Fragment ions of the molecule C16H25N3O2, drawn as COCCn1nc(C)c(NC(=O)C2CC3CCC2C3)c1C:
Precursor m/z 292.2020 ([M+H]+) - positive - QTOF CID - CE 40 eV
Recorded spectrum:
**BIG PEAKS** 292.2029 [C16H26N3O2+], 260.1768 [C15H22N3O+], 95.0865 [C7H11+]
**MID-SIZE PEAKS** 234.1611 [C13H20N3O+], 170.1294 [C8H16N3O+], 138.1036 [C7H12N3+], 123.0887, 121.0771 [C7H9N2+], 112.0878 [C5H10N3+]
**SMALL PEAKS** 153.1035 [C8H13N2O+], 151.0874 [C8H11N2O+], 109.0771 [C6H9N2+], 97.0768 [C5H9N2+], 94.0659 [C6H8N+], 93.0709 [C7H9+]
